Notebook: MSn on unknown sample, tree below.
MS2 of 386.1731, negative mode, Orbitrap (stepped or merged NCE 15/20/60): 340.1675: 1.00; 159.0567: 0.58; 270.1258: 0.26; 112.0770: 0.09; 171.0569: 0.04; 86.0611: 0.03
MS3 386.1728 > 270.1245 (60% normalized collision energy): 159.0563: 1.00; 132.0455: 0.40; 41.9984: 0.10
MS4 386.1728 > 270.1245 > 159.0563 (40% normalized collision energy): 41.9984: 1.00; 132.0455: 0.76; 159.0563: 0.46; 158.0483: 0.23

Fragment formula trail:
C20H24N3O5- -(C5H8O3)-> C15H16N3O2- -(C6H9NO)-> C9H7N2O-
Q: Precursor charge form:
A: [M+HCOO]-
Q: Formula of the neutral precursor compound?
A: C19H23N3O3
Q: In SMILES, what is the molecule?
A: C1CCN(C(=O)CCC)CC1C(=O)Nc1cccc2c(=O)[nH]ccc12
